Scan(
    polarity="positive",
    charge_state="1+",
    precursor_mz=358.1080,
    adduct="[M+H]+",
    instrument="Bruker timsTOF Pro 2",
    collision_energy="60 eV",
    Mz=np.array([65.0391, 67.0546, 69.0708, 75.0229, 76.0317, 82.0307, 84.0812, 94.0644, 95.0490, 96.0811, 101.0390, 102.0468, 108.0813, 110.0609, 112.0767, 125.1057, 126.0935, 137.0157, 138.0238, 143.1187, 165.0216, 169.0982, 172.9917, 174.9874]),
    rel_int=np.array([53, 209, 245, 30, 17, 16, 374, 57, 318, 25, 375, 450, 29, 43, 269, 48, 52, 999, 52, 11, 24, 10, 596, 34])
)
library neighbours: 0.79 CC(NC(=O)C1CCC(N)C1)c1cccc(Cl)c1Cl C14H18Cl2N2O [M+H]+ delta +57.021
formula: C16H21Cl2N3O2
name: 2-({[(1R)-1-(2,4-dichlorophenyl)ethyl]carbamoyl}amino)-N-methylcyclopentane-1-carboxamide
smiles: CNC(=O)C1CCCC1NC(=O)NC(C)c1ccc(Cl)cc1Cl
